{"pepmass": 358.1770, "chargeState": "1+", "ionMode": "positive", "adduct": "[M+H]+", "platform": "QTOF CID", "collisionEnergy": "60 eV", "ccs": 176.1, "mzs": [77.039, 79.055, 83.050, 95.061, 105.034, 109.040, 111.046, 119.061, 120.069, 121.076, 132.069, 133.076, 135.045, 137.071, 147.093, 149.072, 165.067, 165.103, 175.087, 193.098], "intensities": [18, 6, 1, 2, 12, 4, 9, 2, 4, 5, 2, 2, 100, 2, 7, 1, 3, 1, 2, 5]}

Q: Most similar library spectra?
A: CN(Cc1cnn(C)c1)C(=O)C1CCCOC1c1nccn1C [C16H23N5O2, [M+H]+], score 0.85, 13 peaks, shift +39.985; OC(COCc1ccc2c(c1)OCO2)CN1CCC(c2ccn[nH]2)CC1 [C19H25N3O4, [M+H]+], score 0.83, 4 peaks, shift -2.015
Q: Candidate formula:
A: C19H23N3O4
Q: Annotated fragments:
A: 147.093 C9H11N2+; 135.045 C8H7O2+; 111.046 C6H7O2+; 105.034 C7H5O+; 77.039 C6H5+
Q: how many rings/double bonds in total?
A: 10
Q: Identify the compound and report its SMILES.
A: CN(Cc1ccc2c(c1)OCO2)C(=O)C1CCCOC1c1nccn1C
